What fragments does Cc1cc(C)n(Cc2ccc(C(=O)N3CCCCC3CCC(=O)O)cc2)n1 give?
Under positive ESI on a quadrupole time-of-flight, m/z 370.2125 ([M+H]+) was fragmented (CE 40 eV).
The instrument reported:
strong (>30%): 91.055 107.061 138.092 156.102 185.108 213.104
medium (5-30%): 135.045 246.150
